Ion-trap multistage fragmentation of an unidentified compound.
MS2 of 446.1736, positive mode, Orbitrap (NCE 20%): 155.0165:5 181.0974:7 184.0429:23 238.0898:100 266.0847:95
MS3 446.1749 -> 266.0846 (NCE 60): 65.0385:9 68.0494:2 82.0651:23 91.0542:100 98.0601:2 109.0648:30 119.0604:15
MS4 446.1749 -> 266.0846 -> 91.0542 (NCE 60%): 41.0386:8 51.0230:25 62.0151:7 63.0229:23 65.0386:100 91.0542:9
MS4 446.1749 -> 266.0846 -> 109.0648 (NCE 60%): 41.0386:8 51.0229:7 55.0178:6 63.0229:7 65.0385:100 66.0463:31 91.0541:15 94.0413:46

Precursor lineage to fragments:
C22H28N3O5S+ -(C9H12N2O2)-> C13H16NO3S+ -(C6H9NO3S)-> C7H7+
Q: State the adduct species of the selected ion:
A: [M+H]+
Q: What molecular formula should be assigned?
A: C22H27N3O5S
Q: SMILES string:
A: CCOC(=O)Nc1ccc(NC(=O)C2CCN(S(=O)(=O)c3ccc(C)cc3)CC2)cc1
